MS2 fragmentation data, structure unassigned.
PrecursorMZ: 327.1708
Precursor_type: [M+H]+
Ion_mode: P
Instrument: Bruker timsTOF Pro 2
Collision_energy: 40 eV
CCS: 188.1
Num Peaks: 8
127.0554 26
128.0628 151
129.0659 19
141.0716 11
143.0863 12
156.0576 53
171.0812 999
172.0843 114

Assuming [M+H]+, subtracting the adduct gives 327.1708 - 1.0073 = 326.1635 Da for the neutral.
Candidate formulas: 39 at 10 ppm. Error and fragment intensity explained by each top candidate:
C19H22N2O3 +1.5 ppm, 100%
C13H23N6O2P +4.6 ppm, 100%
C10H27N6O2PS -5.7 ppm, 98%
C12H19FN8O2 +6.2 ppm, 100%
Fragment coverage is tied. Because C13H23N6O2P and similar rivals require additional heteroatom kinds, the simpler C19H22N2O3 is chosen (+1.5 ppm; RDBE 10).
How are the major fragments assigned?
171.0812 C12H11O+, loss of C7H12N2O2
156.0576 C11H8O+, loss of C8H15N2O2
128.0628 C10H8+, loss of C9H15N2O3
Rough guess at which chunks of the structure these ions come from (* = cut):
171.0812 *Cc1cc(OC)c2ccccc2c1
156.0576 *c1cc(OC)c2ccccc2c1
128.0628 *c1cc(*)c2ccccc2c1
Record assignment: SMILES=COc1cc(CNC(=O)C2CC(C)CC(=O)N2)cc2ccccc12; formula=C19H22N2O3
